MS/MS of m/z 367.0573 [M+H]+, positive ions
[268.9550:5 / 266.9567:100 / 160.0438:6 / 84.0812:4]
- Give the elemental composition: C15H16BrFN4O
- Major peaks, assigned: 266.9567 C10H5BrFN2O+; 160.0438 C9H5FN2+; 84.0812 C5H10N+
- Double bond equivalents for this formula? 9
- Which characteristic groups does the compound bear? amide; primary amine; benzene ring; piperidine; pyrazole; aryl fluoride; aryl bromide
- SMILES: NC1CCN(C(=O)c2nn(-c3ccc(F)cc3)cc2Br)CC1
- MS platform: Bruker timsTOF Pro 2
- Which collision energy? 40 eV
- Collision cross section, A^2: 175.5
